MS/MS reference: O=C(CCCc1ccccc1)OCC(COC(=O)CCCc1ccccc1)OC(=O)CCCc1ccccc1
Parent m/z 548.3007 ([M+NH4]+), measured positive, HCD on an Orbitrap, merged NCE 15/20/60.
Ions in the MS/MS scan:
TALL [over 30%]:
91.054 [C7H7+], 147.080 [C10H11O+], 367.190 [C23H27O4+], 129.069 [C10H9+]
SHORT [up to 5%]:
117.070 [C9H9+], 119.085 [C9H11+], 105.070 [C8H9+], 128.062 [C10H8+], 221.117 [C13H17O3+]
